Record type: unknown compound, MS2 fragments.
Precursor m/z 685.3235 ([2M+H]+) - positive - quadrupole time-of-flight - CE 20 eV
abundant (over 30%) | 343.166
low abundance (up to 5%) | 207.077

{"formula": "C19H22N2O4", "groups": "urea, benzene ring", "name": "3-[(1,3-dioxaindan-5-yl)methyl]-1-{[4-(propan-2-yloxy)phenyl]methyl}urea", "smiles": "CC(C)Oc1ccc(CNC(=O)NCc2ccc3c(c2)OCO3)cc1"}
